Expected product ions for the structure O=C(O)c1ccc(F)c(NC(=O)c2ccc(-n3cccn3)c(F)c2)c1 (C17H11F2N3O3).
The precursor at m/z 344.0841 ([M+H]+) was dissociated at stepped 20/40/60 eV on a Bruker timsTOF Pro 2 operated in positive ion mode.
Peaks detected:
	{107.030, 42}
	{108.024, 35}
	{114.034, 28}
	{133.045, 54}
	{134.040, 193}
	{141.045, 51}
	{154.030, 64}
	{161.051, 269}
	{189.046, 903}
	{250.077, 33}
	{278.072, 72}
	{306.068, 65}
	{326.074, 1000}
	{344.084, 401}
CCS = 168.3
